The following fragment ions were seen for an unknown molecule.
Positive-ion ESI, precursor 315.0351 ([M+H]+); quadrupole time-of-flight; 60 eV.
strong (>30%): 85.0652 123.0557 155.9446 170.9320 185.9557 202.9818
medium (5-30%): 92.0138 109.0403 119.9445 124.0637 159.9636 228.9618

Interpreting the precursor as [M+H]+ gives M = 315.0351 - 1.0073, i.e. 314.0278 Da.
The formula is C12H15BrN2O3 (+3.9 ppm, RDBE 6).
Working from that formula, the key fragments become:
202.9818 C6H8BrN2O+, loss of C6H8O2
185.9557 C6H5BrNO+, loss of C6H11NO2
170.9320 C5H2BrNO+, loss of C7H14NO2
155.9446 C5H3BrN+, loss of C7H13NO3
85.0652 C5H9O+, loss of C7H7BrN2O2
Substructures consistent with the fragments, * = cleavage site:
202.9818 *Nc1cc(OC)c(Br)cn1
185.9557 *c1cc(OC)c(Br)cn1
170.9320 *Oc1cc(*)ncc1Br
155.9446 *c1cc(*)c(Br)cn1
The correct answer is N-(5-bromo-4-methoxypyridin-2-yl)oxane-2-carboxamide, C12H15BrN2O3, SMILES COc1cc(NC(=O)C2CCCCO2)ncc1Br.
